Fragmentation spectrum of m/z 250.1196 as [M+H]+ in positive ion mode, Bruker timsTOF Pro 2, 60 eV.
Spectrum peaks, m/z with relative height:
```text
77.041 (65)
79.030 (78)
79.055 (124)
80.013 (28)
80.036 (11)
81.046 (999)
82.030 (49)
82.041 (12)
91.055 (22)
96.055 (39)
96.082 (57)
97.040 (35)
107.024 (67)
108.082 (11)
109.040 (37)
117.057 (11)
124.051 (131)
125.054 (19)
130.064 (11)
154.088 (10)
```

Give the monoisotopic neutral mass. 249.1113. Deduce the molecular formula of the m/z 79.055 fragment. C6H7+. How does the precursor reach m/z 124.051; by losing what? C7H10O2. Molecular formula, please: C12H15N3O3. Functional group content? carboxylic acid, amide. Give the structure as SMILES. O=C(NC1CCC(C(=O)O)CC1)c1ccnnc1. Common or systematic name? 4-(pyridazine-4-amido)cyclohexane-1-carboxylic acid.
